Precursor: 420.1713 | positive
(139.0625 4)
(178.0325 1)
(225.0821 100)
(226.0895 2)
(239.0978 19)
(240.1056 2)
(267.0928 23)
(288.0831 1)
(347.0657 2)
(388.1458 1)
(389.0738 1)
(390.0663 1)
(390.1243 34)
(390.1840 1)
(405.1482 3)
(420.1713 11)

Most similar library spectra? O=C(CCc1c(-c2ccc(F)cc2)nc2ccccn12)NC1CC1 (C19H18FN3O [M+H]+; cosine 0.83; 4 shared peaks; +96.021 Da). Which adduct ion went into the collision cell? [M+H]+. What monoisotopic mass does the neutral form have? 419.1645. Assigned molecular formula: C24H22FN3O3. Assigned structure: COc1ccc(OC)cc1NC(=O)CCc1c(-c2ccc(F)cc2)nc2ccccn12. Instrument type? Orbitrap ID-X. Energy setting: NCE 45%.
